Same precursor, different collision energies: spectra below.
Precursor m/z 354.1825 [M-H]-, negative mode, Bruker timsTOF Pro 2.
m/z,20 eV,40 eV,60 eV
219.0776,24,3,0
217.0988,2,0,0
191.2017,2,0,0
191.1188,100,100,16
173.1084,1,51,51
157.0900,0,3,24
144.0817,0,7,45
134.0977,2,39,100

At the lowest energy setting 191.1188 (C11H15N2O-) is the base peak; at the highest, 134.0977 (C9H12N-) is.
Q: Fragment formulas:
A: 219.0776 C11H11N2O3-; 191.1188 C11H15N2O-; 173.1084 C11H13N2-; 157.0900 C11H11N-; 144.0817 C10H10N-; 134.0977 C9H12N-
Q: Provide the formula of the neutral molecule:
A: C20H25N3O3
Q: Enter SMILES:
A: COc1cccc(CNC(=O)NCC(=O)Nc2c(C)cc(C)cc2C)c1
